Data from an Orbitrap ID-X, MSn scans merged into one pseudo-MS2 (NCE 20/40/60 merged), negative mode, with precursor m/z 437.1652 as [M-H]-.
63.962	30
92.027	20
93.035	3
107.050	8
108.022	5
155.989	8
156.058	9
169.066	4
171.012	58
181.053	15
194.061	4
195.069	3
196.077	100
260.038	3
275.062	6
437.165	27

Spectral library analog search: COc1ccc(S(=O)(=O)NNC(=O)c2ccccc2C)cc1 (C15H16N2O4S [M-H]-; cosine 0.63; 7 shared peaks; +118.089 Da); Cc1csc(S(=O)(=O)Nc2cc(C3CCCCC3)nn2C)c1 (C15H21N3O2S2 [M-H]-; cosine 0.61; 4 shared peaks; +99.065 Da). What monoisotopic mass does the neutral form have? 438.1726. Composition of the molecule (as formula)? C23H26N4O3S. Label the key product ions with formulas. 171.012 C7H7O3S-; 155.989 C6H4O3S-; 107.050 C7H7O-; 92.027 C6H4O-; 63.962 O2S-. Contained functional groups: methoxy, tertiary amine, aniline nitrogen, sulfonamide, benzene ring, pyridine, piperazine. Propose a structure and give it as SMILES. COc1ccc(S(=O)(=O)Nc2ccc(CN3CCN(c4ccccn4)CC3)cc2)cc1.
